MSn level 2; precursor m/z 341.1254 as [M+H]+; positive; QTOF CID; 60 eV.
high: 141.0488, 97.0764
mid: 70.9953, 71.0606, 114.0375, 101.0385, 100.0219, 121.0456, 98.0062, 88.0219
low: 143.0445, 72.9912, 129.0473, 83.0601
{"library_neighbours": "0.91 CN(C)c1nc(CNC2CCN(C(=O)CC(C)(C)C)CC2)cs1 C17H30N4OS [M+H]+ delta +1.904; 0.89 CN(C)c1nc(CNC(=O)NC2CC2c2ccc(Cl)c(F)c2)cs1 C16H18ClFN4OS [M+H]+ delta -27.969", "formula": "C15H18F2N4OS", "precursor_ion": "C15H19F2N4OS+", "fragments": "101.0385 C8H5+, 100.0219 C4H6NS+, 71.0606 C3H7N2+", "smiles": "CN(C)c1nc(CNC(=O)NCCc2c(F)cccc2F)cs1"}
